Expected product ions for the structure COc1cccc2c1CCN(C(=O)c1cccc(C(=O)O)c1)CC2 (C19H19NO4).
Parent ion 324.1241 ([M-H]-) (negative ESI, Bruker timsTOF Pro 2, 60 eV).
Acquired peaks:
DOMINANT (above 30% of base peak)	131.0499 [C9H7O-]
INTERMEDIATE (5-30%)	130.0429 [C9H6O-] 129.0720 [C10H9-] 143.0508 [C10H7O-] 133.0670 [C9H9O-]
MINOR (below 5%)	147.0822 [C10H11O-] 145.0661 [C10H9O-] 158.0600 [C10H8NO-] 117.0707 [C9H9-]
Ion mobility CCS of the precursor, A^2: 177.4
